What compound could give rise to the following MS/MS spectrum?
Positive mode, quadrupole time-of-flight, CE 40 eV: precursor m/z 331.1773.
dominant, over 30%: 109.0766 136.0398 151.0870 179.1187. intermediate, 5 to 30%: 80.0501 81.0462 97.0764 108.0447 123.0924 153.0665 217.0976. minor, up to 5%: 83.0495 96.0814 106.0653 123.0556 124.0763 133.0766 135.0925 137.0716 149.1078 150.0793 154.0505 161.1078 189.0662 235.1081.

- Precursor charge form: [M+H]+
- Composition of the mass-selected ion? C17H23N4O3+
- Assign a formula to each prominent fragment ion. 179.1187 C10H15N2O+; 151.0870 C8H11N2O+; 109.0766 C6H9N2+
- The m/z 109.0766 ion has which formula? C6H9N2+
- Which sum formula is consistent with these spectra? C17H22N4O3
- What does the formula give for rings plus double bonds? 9
- Notes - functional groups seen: amide, pyridine, pyrazole
- Putative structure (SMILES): CCn1cc(C2OCCCC2NC(=O)c2ccn(C)c(=O)c2)cn1
